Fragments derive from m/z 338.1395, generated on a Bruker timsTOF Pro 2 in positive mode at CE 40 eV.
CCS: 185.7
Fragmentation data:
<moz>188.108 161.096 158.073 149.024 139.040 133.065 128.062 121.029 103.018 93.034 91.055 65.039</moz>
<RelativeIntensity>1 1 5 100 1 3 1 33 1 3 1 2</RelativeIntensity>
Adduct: [M+H]+
Neutral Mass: 337.1314
Precursor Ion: C20H20NO4+
Fragments: 158.073 C11H10O+, 149.024 C8H5O3+, 121.029 C7H5O2+, 93.034 C6H5O+
Formula: C20H19NO4
Rdbe: 12
Groups: carboxylic acid; amide; methoxy; benzene ring
Smiles: COc1ccc2c(c1)C1(CC1)CN(C(=O)c1ccc(C(=O)O)cc1)C2
Name: 4-({6'-methoxy-2',3'-dihydro-1'H-spiro[cyclopropane-1,4'-isoquinolin]-2'-yl}carbonyl)benzoic acid
